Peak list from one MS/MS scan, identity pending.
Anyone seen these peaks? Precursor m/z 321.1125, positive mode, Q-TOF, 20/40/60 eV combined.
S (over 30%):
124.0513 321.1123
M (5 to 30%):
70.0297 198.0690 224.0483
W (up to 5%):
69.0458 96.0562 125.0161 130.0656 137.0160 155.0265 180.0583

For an [M+H]+ ion, the uncharged species has mass 321.1125 - 1.0073 = 320.1052 Da.
Exam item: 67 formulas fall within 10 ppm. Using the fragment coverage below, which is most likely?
C13H16N6O2S -1.0 ppm, 100%
C10H14F2N6O4 +2.4 ppm, 100%
C15H17ClN4O2 +3.8 ppm, 100%
C15H17ClN4O2 and C13H16N6O2S explain the fragments about equally well. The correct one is C15H17ClN4O2 (+3.8 ppm, RDBE 9).
So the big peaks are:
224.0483 C11H11ClNO2+, loss of C4H7N3
198.0690 C10H13ClNO+, loss of C5H5N3O
180.0583 C10H11ClN+, loss of C5H7N3O2
155.0265 C8H8ClO+, loss of C7H10N4O
137.0160 C8H6Cl+, loss of C7H12N4O2
125.0161 C7H6Cl+, loss of C8H12N4O2; chlorobenzyl
124.0513 C5H6N3O+, loss of C10H12ClNO
96.0562 C4H6N3+, loss of C11H12ClNO2
70.0297 C3H4NO+, loss of C12H14ClN3O
Fragment-to-structure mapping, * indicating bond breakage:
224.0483 *C(=O)N1CCOC(c2ccccc2Cl)C1
198.0690 *N1CCOC(c2ccccc2Cl)C1
137.0160 *CC(*)c1ccccc1Cl
125.0161 *C(*)c1ccccc1Cl
Taken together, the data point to Cn1ncc(N)c1C(=O)N1CCOC(c2ccccc2Cl)C1 (C15H17ClN4O2).
